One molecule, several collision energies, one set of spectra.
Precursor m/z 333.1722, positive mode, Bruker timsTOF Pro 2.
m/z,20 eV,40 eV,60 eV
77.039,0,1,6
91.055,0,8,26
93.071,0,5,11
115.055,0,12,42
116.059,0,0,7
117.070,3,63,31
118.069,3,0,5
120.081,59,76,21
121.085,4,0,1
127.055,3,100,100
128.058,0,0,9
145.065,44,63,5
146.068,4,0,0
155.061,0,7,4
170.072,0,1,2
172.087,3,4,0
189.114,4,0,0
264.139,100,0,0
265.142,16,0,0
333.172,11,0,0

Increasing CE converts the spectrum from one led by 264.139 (C18H18NO+) to one led by 127.055 (C10H7+).
ADDUCT: [M+H]+
FRAGMENTS: 264.139 C18H18NO+, 145.065 C10H9O+, 127.055 C10H7+, 120.081 C8H10N+, 117.070 C9H9+, 115.055 C9H7+, 93.071 C7H9+, 91.055 C7H7+
FORMULA: C20H20N4O
NAME: 2-phenyl-N-({2-[(1H-1,2,4-triazol-1-yl)methyl]phenyl}methyl)cyclopropane-1-carboxamide
SMILES: O=C(NCc1ccccc1Cn1cncn1)C1CC1c1ccccc1
